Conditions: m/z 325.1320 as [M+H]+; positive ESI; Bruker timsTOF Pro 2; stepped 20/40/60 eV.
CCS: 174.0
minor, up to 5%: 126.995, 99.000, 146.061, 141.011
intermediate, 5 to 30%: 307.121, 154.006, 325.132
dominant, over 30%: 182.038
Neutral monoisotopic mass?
324.1241
What's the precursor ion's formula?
C16H22ClN2O3+
Which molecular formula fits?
C16H21ClN2O3
Top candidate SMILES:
CN(CC1(CO)CC1)C(=O)CN1CCOc2ccc(Cl)cc21
